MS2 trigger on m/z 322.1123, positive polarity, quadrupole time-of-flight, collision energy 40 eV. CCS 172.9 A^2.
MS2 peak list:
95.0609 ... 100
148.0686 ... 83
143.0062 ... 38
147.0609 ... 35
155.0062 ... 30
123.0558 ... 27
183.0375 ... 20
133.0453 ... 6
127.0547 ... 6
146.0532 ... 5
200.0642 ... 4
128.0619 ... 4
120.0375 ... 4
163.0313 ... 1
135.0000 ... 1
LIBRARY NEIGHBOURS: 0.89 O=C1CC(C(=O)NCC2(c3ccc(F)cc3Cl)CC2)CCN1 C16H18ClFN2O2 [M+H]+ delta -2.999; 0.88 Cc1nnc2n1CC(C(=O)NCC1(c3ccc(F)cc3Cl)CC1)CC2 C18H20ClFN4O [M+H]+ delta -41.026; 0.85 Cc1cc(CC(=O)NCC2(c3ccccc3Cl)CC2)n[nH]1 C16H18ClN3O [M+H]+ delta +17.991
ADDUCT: [M+H]+
NEUTRAL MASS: 321.1044
FORMULA: C16H17ClFN3O
FRAGMENTS: 183.0375 C10H9ClF+; 155.0062 C8H5ClF+; 148.0686 C10H9F+; 147.0609 C10H8F+; 143.0062 C7H5ClF+; 133.0453 C9H6F+; 123.0558 C6H7N2O+; 95.0609 C5H7N2+
SMILES: O=C(Cc1cc(C)[nH]n1)NCC1(c2ccc(F)cc2Cl)CC1
